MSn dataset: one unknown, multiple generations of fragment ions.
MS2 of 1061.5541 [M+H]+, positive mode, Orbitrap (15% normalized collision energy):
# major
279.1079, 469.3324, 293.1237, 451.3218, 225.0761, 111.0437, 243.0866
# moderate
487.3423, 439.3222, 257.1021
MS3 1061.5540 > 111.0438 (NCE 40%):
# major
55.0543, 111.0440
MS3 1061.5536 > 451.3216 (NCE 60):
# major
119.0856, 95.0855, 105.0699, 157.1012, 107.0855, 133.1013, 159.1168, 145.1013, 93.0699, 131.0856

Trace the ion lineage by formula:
C52H85O22+ -(C46H78O20)-> C6H7O2+
C52H85O22+ -(C22H42O19)-> C30H43O3+
{"formula": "C52H84O22", "class": "Prenol lipids / Triterpenoids", "smiles": "O1C(C)C(O)C(O)C(O)C1OC1C(O)COC(OC2C(C)OC(OC3C(OC(=O)C45CCC(C)(C)CC4C4=CCC6C7(C)CC(O)C(O)C(C)(CO)C7C(O)CC6(C)C4(C)CC5)OCC(O)C3O)C(O)C2O)C1O"}
